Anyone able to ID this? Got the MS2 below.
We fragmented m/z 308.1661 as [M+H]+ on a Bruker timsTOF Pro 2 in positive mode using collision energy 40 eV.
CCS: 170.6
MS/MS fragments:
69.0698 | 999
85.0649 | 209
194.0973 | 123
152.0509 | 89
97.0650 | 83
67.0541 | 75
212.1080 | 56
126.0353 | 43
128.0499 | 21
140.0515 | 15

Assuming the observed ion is [M+H]+, M is 308.1661 - 1.0073 = 307.1588 Da.
Mass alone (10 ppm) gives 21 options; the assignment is C17H22FNO3, error +1.5 ppm, RDBE 7.
Fragment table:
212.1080 C11H15FNO2+, loss of C6H8O
194.0973 C11H13FNO+, loss of C6H10O2
152.0509 C8H7FNO+, loss of C9H16O2
97.0650 C6H9O+, loss of C11H14FNO2
85.0649 C5H9O+, loss of C12H14FNO2
69.0698 C5H9+, loss of C12H14FNO3
67.0541 C5H7+, loss of C12H16FNO3
Here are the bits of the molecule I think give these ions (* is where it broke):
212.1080 *Nc1cc(F)ccc1OCC1CCCO1
97.0650 *C(=O)C1CCCC1
85.0649 *CC1CCCO1
69.0698 *C1CCCC1
Record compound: N-{5-fluoro-2-[(oxolan-2-yl)methoxy]phenyl}cyclopentanecarboxamide [C17H22FNO3] O=C(Nc1cc(F)ccc1OCC1CCCO1)C1CCCC1
The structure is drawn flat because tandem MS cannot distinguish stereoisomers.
